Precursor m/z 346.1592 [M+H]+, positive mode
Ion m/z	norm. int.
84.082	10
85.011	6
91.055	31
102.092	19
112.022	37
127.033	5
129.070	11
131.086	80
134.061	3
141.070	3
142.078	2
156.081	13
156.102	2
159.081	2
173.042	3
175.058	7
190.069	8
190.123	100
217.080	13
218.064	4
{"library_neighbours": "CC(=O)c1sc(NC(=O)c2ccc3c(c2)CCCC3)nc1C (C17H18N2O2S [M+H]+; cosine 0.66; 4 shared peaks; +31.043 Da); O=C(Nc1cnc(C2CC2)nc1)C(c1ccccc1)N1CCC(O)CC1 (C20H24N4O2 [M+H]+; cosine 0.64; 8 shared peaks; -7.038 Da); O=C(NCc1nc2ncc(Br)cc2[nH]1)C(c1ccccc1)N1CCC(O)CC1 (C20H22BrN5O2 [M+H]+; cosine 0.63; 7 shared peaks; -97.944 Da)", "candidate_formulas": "C18H23N3O2S (+2.4 ppm), C15H27ClF3NS (+4.2 ppm), C10H19F4N7O2 (-5.0 ppm), C19H24NO3P (+7.4 ppm); 58 CHNOPSFCl formulas within 10 ppm", "formula": "C18H23N3O2S", "precursor_ion": "C18H24N3O2S+", "groups": "amide, alcohol, tertiary amine, benzene ring, piperidine, thiazole", "smiles": "CCc1ncsc1NC(=O)C(c1ccccc1)N1CCC(O)CC1", "instrument": "Bruker timsTOF Pro 2", "collision_energy": "40 eV", "ccs": "179.9"}
